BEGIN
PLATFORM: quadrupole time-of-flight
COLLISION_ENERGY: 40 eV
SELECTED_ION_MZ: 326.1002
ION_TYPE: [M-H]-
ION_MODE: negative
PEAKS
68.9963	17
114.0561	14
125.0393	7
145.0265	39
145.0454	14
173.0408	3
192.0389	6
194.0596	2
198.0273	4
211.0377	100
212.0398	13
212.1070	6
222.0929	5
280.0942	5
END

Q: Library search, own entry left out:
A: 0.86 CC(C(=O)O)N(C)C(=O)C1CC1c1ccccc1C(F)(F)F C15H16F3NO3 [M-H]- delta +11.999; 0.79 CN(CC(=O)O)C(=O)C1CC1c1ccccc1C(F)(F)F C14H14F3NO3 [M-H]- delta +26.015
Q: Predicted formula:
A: C16H16F3NO3
Q: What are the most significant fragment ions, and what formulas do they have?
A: 211.0377 C11H6F3O-, 145.0454 C10H6F-, 145.0265 C7H4F3-, 114.0561 C5H8NO2-, 68.9963 CF3-
Q: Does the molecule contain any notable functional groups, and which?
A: carboxylic acid; amide; benzene ring; pyrrolidine; trifluoromethyl
Q: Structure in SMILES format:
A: O=C(O)C1CCCN1C(=O)C1CC1c1ccccc1C(F)(F)F
